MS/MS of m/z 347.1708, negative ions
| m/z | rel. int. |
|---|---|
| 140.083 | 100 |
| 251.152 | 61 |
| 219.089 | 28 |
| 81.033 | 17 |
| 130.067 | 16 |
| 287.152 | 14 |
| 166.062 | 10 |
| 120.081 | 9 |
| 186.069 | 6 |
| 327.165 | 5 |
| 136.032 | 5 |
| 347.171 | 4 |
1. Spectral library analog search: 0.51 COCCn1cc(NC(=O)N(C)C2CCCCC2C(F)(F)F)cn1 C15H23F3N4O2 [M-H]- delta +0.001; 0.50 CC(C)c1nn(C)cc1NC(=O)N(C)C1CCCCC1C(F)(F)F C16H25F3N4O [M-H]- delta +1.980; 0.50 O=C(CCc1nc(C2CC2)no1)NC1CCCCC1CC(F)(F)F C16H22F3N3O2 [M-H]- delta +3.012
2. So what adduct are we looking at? [M-H]-
3. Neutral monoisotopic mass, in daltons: 348.1773
4. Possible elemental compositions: C17H27ClF2N2O (+0.2 ppm), C18H25FN4S (-0.9 ppm), C15H23F3N4O2 (+2.2 ppm), C10H26F2N6O3S (+7.4 ppm), C17H26F2O5 (+9.3 ppm); 44 CHNOPSFCl formulas within 10 ppm
5. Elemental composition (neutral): C15H23F3N4O2
6. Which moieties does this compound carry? methoxy, urea, pyrazole, trifluoromethyl
7. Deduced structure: COCCn1cc(NC(=O)N(CCC(F)(F)F)C2CCCC2)cn1
8. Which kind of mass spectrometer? Bruker timsTOF Pro 2
9. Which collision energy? stepped 20/40/60 eV
10. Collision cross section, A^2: 186.9
